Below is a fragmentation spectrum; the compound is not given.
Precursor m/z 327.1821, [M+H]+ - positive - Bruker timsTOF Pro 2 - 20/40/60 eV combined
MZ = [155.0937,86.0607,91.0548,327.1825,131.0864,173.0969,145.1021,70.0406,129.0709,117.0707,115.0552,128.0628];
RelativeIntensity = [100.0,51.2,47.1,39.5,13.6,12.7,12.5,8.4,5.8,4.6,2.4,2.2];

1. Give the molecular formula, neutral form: C18H22N4O2
2. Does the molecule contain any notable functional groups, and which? amide, benzene ring, morpholine
3. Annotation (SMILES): O=C(CC1CC1Cc1ccccc1)N1CCOCC1c1nc[nH]n1
4. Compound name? rac-2-[(1R,2R)-2-benzylcyclopropyl]-1-[3-(1H-1,2,4-triazol-3-yl)morpholin-4-yl]ethan-1-one
